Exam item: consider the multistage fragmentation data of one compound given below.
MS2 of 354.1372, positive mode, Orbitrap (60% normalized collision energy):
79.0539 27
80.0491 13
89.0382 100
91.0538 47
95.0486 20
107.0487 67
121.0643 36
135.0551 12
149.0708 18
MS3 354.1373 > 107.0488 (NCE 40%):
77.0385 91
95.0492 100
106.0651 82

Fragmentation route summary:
C17H24NO5S+ -(C10H17NO4S)-> C7H7O+
Adduct: [M+H-H2O]+
Formula: C17H25NO6S
Smiles: c1ccc(COC)cc1S(=O)(=O)N1CCC(O)(C(C)(C)C(=O)O)CC1
